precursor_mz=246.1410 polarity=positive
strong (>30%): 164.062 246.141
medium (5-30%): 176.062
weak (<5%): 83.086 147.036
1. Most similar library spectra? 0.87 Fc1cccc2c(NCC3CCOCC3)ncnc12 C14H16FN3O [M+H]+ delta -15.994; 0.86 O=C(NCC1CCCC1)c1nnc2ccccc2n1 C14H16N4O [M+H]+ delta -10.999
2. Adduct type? [M+H]+
3. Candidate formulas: C14H16FN3 (+3.7 ppm), C13H21ClFN (-3.8 ppm), C8H18F3N3O2 (-5.7 ppm); 4 CHNOPSFCl formulas within 10 ppm
4. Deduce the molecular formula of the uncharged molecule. C14H16FN3
5. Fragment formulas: 176.062 C9H7FN3+, 164.062 C8H7FN3+
6. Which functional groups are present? benzene ring; pyrimidine; aryl fluoride
7. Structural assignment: CCC(Nc1ncnc2ccc(F)cc12)C1CC1
8. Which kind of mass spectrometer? Bruker timsTOF Pro 2
9. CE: 20 eV
